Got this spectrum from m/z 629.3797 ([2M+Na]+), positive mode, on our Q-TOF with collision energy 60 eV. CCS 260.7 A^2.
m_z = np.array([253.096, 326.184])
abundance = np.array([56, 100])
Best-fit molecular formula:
C17H25N3O2
What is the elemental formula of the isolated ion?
C34H50N6NaO4+
Assign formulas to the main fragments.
326.184 C17H25N3NaO2+; 253.096 C13H14N2NaO2+
What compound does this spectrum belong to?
3-methyl-1-[(1-methyl-5-oxo-2-phenylpyrrolidin-3-yl)methyl]-3-(propan-2-yl)urea
Annotation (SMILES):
CC(C)N(C)C(=O)NCC1CC(=O)N(C)C1c1ccccc1
